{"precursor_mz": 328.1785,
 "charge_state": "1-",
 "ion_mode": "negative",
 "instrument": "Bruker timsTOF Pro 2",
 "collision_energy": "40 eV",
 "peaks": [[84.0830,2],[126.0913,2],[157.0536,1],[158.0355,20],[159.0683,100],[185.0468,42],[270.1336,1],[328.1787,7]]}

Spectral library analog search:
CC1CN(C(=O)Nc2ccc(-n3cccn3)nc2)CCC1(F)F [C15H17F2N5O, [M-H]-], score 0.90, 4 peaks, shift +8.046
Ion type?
[M-H]-
Which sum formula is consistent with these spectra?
C17H23N5O2
Compute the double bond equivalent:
9
SMILES:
CC1(C)CN(C(=O)Nc2ccc(-n3cccn3)nc2)CC(C)(C)O1
Putative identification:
2,2,6,6-tetramethyl-N-[6-(1H-pyrazol-1-yl)pyridin-3-yl]morpholine-4-carboxamide
